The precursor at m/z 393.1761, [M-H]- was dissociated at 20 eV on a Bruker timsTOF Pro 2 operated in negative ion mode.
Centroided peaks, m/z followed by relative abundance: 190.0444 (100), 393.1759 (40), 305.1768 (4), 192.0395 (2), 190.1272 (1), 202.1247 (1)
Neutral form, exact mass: 394.1827
From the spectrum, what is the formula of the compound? C22H26N4OS
Assigned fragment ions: 190.0444 C9H8N3S-
Give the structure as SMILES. CCC(C)c1ccccc1NC(=O)C(C)Sc1nnc(C)n1-c1ccccc1
Name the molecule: N-[2-(butan-2-yl)phenyl]-2-[(5-methyl-4-phenyl-4H-1,2,4-triazol-3-yl)sulfanyl]propanamide
